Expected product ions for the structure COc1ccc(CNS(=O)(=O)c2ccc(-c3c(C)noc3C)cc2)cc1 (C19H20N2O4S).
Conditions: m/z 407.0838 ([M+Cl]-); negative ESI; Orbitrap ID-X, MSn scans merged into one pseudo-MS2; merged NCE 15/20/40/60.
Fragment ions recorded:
mz=371.1069 | height=100 | label=C19H19N2O4S-
mz=64.9700 | height=24 | label=HO2S-
mz=118.0299 | height=18 | label=C7H4NO-
mz=171.0688 | height=16
mz=172.0764 | height=15 | label=C11H10NO-
mz=314.0485 | height=14
mz=355.0752 | height=11 | label=C18H15N2O4S-
mz=186.0795 | height=11
mz=63.9621 | height=9 | label=O2S-
mz=291.1133 | height=8
mz=130.0660 | height=7 | label=C9H8N-
mz=292.1215 | height=6
mz=276.0901 | height=6
mz=195.0121 | height=6
mz=117.0584 | height=5 | label=C8H7N-
mz=129.0584 | height=4 | label=C9H7N-
